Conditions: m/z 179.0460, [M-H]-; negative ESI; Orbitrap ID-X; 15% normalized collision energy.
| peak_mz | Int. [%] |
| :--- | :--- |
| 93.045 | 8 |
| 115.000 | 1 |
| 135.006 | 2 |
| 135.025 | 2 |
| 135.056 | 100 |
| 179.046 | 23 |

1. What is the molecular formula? C8H8N2O3
2. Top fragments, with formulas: 135.056 C7H7N2O-, 93.045 C5H5N2-
3. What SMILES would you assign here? CC(=O)Nc1ccc(C(=O)O)nc1
